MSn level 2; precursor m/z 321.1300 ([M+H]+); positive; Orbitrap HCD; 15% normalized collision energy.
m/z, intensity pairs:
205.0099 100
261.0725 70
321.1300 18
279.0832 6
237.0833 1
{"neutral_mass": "320.1228", "precursor_ion": "C13H25N2O3S2+", "fragments": "279.0832 C10H19N2O3S2+; 261.0725 C10H17N2O2S2+; 205.0099 C6H9N2O2S2+", "neutral_losses": "C3H6 (propene) to 279.0832", "formula": "C13H24N2O3S2", "rdbe": "3", "groups": "sulfonamide; thiazole", "smiles": "CC(C)OC(C)(C)CS(=O)(=O)NCC(C)c1nccs1"}
